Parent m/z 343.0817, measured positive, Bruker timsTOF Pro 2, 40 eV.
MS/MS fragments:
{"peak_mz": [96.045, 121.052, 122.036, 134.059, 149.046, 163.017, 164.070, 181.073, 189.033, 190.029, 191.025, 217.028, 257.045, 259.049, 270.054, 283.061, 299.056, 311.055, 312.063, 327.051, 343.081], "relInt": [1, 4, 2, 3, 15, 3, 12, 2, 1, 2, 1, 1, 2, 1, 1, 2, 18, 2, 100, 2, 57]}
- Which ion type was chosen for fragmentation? [M+H]+
- MolecularFormula: C14H10F4N4O2
- Precursor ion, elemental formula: C14H11F4N4O2+
- What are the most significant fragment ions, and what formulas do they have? 312.063 C13H8F4N4O+, 299.056 C12H7F4N4O+
- Total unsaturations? 10
- Record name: 7-[4-fluoro-3-(trifluoromethyl)phenoxy]-5-(methoxymethyl)-[1,2,4]triazolo[1,5-a]pyrimidine
- Annotated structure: c1(Oc2ccc(F)c(C(F)(F)F)c2)cc(COC)nc2ncnn12
